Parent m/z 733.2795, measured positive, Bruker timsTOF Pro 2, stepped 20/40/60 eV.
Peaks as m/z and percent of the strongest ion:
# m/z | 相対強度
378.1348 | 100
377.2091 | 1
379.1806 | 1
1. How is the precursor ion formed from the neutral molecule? [2M+Na]+
2. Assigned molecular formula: C17H25NO5S
3. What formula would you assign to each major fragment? 378.1348 C17H25NNaO5S+
